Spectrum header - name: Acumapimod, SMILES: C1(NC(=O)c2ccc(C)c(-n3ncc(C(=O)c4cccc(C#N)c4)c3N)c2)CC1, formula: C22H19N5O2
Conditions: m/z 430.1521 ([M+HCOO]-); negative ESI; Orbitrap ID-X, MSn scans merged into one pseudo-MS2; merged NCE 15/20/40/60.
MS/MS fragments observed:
65.014 40 C3HN2-
65.998 38
169.041 22 C10H5N2O-
181.041 22 C11H5N2O-
193.052 155 C11H5N4-
194.036 219 C11H4N3O-
211.062 98 C11H7N4O-
256.087 29 C17H10N3-
281.082 26
283.098 24
339.124 60 C21H15N4O-
350.103 76 C21H12N5O-
366.134 152 C22H16N5O-
384.145 999 C22H18N5O2-
